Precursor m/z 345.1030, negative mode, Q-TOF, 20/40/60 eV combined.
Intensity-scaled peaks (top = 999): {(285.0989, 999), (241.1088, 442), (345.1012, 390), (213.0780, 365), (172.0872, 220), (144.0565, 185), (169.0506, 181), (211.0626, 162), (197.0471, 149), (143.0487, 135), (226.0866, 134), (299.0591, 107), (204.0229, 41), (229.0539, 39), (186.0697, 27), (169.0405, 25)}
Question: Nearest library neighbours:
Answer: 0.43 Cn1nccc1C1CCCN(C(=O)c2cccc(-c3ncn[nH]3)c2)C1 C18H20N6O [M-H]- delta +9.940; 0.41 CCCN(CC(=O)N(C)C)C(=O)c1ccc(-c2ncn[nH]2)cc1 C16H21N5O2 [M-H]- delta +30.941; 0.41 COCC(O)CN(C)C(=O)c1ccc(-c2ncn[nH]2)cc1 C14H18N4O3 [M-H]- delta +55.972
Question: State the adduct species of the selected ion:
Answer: [M-H]-
Question: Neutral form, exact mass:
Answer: 346.1100
Question: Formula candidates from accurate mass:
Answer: C16H18N4O3S (+0.9 ppm), C18H19ClF4 (-2.5 ppm), C15H21Cl2FN4 (-7.1 ppm), C12H24ClFN2O4S (-7.7 ppm), C13H20Cl2N6O (+7.8 ppm); 89 CHNOPSFCl formulas within 10 ppm
Question: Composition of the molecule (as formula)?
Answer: C16H18N4O3S
Question: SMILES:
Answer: CCOC(=O)C1CSCCN1C(=O)c1cccc(-c2ncn[nH]2)c1
